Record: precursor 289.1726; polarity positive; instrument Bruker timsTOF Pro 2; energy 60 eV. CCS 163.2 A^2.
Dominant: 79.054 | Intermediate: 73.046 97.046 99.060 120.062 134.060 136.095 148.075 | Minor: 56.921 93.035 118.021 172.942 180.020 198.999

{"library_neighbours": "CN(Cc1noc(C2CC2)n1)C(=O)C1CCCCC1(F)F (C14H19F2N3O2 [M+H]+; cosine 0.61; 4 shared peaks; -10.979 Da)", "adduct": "[M+H-H2O]+", "neutral_mass": "306.1755", "candidate_formulas": "C16H28ClFO2 (-1.0 ppm), C14H24F2N2O3 (+1.3 ppm), C12H21F3N6 (-6.8 ppm), C16H31ClOS (-8.3 ppm); 19 CHNOPSFCl formulas within 10 ppm", "formula": "C14H24F2N2O3", "fragments": "99.060 C6H8F+, 79.054 C6H7+, 73.046 C4H6F+", "rdbe": "3", "groups": "alcohol; urea; piperidine", "smiles": "O=C(NCCC1(O)CCOCC1)N1CCC(C(F)F)CC1"}
